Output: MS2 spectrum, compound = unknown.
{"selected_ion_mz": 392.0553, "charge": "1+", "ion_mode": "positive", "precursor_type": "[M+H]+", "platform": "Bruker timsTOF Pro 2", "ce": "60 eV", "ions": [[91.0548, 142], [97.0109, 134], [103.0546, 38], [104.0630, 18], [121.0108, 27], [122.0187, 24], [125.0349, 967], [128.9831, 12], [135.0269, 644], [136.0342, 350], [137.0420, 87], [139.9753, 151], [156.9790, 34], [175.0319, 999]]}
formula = C14H15F2N3O4S2
smiles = CC1CC(NC(=O)c2cc(OC(F)F)n(C)n2)c2ccsc2S1(=O)=O
